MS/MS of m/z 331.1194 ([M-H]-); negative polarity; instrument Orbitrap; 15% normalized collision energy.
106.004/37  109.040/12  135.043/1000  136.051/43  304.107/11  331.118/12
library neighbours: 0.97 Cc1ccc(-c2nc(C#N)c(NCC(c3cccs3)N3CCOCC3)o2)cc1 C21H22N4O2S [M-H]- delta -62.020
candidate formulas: C16H20ClF3N2 (-0.1 ppm), C9H22F2N6OS2 (+0.7 ppm), C19H16N4O2 (-2.0 ppm), C18H20O6 (+2.1 ppm); 34 CHNOPSFCl formulas within 5 ppm
formula: C19H16N4O2
fragments: 136.051 C6H6N3O-; 135.043 C6H5N3O-; 106.004 C4N3O-
smiles: CCc1nc(C#N)c(NN=Cc2cccc(Oc3ccccc3)c2)o1
